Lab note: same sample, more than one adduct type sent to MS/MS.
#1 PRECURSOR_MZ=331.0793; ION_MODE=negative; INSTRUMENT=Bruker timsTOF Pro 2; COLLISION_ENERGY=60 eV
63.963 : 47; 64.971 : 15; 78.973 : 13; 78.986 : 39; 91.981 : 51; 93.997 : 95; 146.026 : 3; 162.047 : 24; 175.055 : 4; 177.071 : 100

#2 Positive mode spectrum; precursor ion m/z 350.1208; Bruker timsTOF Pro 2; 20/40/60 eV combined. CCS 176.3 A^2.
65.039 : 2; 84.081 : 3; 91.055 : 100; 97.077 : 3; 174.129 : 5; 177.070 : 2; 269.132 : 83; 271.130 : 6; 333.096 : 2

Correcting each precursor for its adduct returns 332.0866 from 331.0793 as [M-H]-; 332.0870 from 350.1208 as [M+NH4]+.
1. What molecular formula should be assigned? C13H20N2O4S2
2. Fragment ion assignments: from the [M-H]- precursor, 177.071 C6H13N2O2S-, 93.997 CH4NO2S-, 91.981 CH2NO2S-, 78.986 CH3O2S-, 63.963 O2S-
3. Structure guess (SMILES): CS(=O)(=O)NC1CCCN(S(=O)(=O)Cc2ccccc2)C1
4. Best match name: N-(1-phenylmethanesulfonylpiperidin-3-yl)methanesulfonamide
